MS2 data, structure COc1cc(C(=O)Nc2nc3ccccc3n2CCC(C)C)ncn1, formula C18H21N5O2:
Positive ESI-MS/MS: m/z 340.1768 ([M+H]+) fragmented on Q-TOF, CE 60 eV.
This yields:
strong (>30%): 160.0513 [C8H6N3O+]
medium (5-30%): 132.0562 [C7H6N3+] 111.0558 [C5H7N2O+] 70.0294
weak (<5%): 117.0449 [C7H5N2+] 105.0452
